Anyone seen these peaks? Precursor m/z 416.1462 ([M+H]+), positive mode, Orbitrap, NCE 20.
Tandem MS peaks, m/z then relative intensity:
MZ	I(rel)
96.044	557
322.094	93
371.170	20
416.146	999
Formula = C21H17N7O3
Groups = amide; benzene ring; pyridine; pyrazole
Smiles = Cc1c(C(=O)Nc2cccc(C(=O)Nc3ccncc3)c2)cnn1-c1ccc(=O)[nH]n1
